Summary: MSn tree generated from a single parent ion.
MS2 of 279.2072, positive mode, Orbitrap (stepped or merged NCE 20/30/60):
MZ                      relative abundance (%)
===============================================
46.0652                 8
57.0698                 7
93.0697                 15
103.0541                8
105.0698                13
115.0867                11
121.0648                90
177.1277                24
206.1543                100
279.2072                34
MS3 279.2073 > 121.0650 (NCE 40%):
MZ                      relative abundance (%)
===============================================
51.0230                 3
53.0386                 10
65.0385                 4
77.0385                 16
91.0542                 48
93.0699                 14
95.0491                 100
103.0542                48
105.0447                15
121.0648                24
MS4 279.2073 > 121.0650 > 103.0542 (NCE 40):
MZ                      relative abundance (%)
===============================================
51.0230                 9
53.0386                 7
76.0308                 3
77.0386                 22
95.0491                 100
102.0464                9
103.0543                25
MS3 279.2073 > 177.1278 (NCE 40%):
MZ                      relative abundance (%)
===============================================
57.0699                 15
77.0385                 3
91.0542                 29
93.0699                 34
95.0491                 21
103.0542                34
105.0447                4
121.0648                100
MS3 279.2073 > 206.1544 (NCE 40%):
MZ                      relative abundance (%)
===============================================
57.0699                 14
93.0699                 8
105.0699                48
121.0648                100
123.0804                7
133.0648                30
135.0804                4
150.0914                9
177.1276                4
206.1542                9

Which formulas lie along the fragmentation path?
C16H27N2O2+ -(C8H18N2O)-> C8H9O+ -(H2O)-> C8H7+
C16H27N2O2+ -(C4H10N2O)-> C12H17O+
C16H27N2O2+ -(C3H7NO)-> C13H20NO+
Identify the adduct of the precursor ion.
[M+H]+
Predicted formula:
C16H26N2O2
Resolved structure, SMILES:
CCCCOc1cccc(CCNCC(=O)N(C)C)c1
Which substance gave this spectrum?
Evenamide
